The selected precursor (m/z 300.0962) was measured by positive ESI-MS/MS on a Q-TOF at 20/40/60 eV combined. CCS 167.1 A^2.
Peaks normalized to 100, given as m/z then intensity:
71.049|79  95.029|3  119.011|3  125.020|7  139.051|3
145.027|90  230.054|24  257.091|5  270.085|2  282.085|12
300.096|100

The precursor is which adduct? [M+H]+
What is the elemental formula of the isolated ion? C13H13F3N3O2+
Which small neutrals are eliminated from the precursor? H2O (water) to 282.085
Suggest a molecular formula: C13H12F3N3O2
How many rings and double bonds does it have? 8
Resolved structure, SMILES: Fc1cc(CNc2nnc(C3CCCO3)o2)cc(F)c1F
